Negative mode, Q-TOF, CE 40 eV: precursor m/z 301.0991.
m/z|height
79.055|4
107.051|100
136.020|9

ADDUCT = [M-H]-
NEUTRAL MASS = 302.1067
FORMULA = C16H15FN2O3
FRAGMENTS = 136.020 C7H3FNO-; 107.051 C7H7O-; 79.055 C6H7-
RDBE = 10
GROUPS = amide; phenol; benzene ring; aryl fluoride
SMILES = CNC(=O)c1cc(NC(=O)Cc2cccc(O)c2)ccc1F
NAME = 2-fluoro-5-[2-(3-hydroxyphenyl)acetamido]-N-methylbenzamide
